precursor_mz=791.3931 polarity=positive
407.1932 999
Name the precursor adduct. [2M+Na]+
State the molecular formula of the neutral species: C20H27F3N2O2
MS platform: Bruker timsTOF Pro 2
Collision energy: stepped 20/40/60 eV
Collision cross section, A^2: 273.2
